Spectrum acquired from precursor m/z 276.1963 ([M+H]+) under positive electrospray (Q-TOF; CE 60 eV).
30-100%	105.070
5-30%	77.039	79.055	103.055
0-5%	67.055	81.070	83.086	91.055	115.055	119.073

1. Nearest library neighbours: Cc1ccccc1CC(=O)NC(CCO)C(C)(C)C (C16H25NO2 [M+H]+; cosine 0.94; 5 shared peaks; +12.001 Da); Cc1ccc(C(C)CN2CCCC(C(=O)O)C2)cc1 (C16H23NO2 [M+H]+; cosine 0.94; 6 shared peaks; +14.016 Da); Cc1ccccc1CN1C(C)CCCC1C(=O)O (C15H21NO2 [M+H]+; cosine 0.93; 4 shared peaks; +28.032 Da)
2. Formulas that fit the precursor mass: C10H25N7S (-0.7 ppm), C17H25NO2 (+1.8 ppm), C14H26FNO3 (-2.4 ppm), C12H26ClN5 (+4.9 ppm), C10H22FN7O (+7.4 ppm)
3. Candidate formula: C17H25NO2
4. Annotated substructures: amide; alcohol; benzene ring
5. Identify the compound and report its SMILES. OC(CNC(=O)Cc1cccc(C)c1)C1CCCCC1
6. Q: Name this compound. N-(2-cyclohexyl-2-hydroxyethyl)-2-(3-methylphenyl)acetamide
